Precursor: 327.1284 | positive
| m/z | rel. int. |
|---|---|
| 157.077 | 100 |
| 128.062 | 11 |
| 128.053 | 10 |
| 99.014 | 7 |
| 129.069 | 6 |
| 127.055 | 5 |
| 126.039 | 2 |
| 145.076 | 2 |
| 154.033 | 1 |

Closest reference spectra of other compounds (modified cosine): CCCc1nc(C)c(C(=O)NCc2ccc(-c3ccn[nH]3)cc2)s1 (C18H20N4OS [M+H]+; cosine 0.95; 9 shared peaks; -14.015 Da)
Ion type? [M+H]+
State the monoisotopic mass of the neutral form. 326.1201
Predicted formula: C17H18N4OS
Detected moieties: amide, benzene ring, pyrazole, thiazole
Assigned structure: CCCc1ncc(C(=O)NCc2ccc(-c3ccn[nH]3)cc2)s1
Proper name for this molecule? 2-propyl-N-{[4-(1H-pyrazol-5-yl)phenyl]methyl}-1,3-thiazole-5-carboxamide
Instrument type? Bruker timsTOF Pro 2
CE: 40 eV
Collision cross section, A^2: 186.7
